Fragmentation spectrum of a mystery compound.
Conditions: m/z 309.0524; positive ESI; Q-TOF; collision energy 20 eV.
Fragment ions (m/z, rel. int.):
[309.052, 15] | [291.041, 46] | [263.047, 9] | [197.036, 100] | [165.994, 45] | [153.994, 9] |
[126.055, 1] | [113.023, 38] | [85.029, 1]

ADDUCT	[M+H]+
NEUTRAL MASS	308.0442
PRECURSOR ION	C11H12F3N2O3S+
FRAGMENTS	291.041 C11H10F3N2O2S+, 263.047 C10H10F3N2OS+, 113.023 C5H5O3+
NEUTRAL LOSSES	H2O (water) to 291.041, CH2O2 (formic acid (or H2O + CO)) to 263.047
FORMULA	C11H11F3N2O3S
RDBE	6
GROUPS	carboxylic acid, amide, thiazole, trifluoromethyl
SMILES	CN(Cc1nc(C(F)(F)F)cs1)C(=O)C1CC1C(=O)O
